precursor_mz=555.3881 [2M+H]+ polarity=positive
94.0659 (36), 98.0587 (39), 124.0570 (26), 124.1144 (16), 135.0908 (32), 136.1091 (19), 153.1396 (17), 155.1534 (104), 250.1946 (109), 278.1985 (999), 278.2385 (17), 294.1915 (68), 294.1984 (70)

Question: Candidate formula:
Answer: C14H23N5O
Question: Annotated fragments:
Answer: 278.1985 C14H24N5O+, 155.1534 C9H19N2+, 98.0587 C5H8NO+
Question: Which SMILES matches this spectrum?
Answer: CN1CCCC2CN(C(=O)Cc3cnnn3C)CCC21
Question: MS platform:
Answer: Bruker timsTOF Pro 2
Question: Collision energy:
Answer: stepped 20/40/60 eV
Question: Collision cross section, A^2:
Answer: 247.5
